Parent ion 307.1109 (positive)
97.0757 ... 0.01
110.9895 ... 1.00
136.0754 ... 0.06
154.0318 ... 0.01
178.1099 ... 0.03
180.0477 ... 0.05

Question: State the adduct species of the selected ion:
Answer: [M+H]+
Question: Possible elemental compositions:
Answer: C15H18N2O3S (-0.6 ppm), C7H20ClFN6O2S (-1.6 ppm), C11H21ClF2O5 (-3.1 ppm), C8H21ClFN4O3P (+4.1 ppm); 28 CHNOPSFCl formulas within 5 ppm
Question: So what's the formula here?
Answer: C15H18N2O3S
Question: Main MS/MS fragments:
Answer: 180.0477 C9H10NOS+, 136.0754 C8H10NO+, 110.9895 C5H3OS+
Question: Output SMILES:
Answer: c1coc(C(O)CN2CCN(C(=O)c3cccs3)CC2)c1
Question: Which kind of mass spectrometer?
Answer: Orbitrap ID-X
Question: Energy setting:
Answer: NCE 60
